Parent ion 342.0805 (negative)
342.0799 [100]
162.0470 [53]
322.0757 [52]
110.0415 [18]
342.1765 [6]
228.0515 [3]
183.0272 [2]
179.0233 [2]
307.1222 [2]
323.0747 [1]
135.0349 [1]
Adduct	[M-H]-
Formula	C16H11F2N5O2
Neutral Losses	FH (hydrogen fluoride) to 322.0757
Smiles	NC(=O)c1ccc(NC(=O)c2cnn(-c3ccc(F)cc3)n2)c(F)c1
Instrument	Bruker timsTOF Pro 2
Collision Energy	20 eV
Ccs	181.7
